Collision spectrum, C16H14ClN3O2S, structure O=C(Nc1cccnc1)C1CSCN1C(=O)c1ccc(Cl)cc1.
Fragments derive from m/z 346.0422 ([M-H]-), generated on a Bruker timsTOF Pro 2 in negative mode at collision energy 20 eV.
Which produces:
84.975	2
170.968	5
179.029	100
180.022	11
194.001	10
197.979	14
231.033	8
300.054	14
346.042	85
CCS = 182.3
